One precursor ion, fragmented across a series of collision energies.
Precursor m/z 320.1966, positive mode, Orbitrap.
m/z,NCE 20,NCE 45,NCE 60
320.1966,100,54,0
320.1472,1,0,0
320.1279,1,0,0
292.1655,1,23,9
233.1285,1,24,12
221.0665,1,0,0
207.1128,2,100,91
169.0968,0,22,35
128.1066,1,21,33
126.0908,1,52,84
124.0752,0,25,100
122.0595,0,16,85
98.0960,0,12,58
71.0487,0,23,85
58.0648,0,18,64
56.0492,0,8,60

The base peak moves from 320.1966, C17H26N3O3+, at the lowest energy to 124.0752, C7H10NO+, at the highest.
- Ion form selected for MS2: [M+H]+
- Assign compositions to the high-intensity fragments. 292.1655 C15H22N3O3+, 233.1285 C13H17N2O2+, 207.1128 C11H15N2O2+, 169.0968 C8H13N2O2+, 128.1066 C7H14NO+, 126.0908 C7H12NO+, 124.0752 C7H10NO+, 122.0595 C7H8NO+
- Anyone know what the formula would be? C17H25N3O3
- Which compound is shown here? 3-[4-(oxolan-3-yl)-1,4-diazepane-1-carbonyl]-4,5,6,7-tetrahydro-1,2-benzoxazole
- Annotated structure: O=C(c1noc2c1CCCC2)N1CCCN(C2CCOC2)CC1
